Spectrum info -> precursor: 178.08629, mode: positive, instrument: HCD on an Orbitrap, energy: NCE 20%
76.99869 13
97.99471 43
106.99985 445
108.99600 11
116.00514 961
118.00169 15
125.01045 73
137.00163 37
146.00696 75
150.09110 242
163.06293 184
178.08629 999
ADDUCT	[M+H]+
FORMULA	C10H11NO2
RDBE	6
SMILES	CN1CCc2ccc(C(=O)O)cc21
